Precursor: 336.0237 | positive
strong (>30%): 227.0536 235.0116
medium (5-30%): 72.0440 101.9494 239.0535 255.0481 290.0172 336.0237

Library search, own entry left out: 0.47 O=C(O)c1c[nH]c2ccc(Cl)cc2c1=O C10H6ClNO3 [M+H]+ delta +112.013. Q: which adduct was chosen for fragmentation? [M+H]+. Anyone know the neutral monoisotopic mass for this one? 335.0161. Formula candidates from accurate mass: C9H7F6N3O2S (+0.3 ppm), C16H8ClF2NO3 (+1.0 ppm), C11H12Cl2FN5S (-3.1 ppm), C12H15ClNO4PS (+4.9 ppm); 49 CHNOPSFCl formulas within 5 ppm. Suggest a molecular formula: C16H8ClF2NO3. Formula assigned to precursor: C16H9ClF2NO3+. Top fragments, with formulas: 290.0172 C15H7ClF2NO+, 255.0481 C15H7F2NO+, 227.0536 C14H7F2N+. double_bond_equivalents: 12. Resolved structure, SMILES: O=C(O)c1cn(-c2ccc(F)cc2)c2cc(Cl)c(F)cc2c1=O. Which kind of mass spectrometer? Orbitrap ID-X. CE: 60% (normalized).
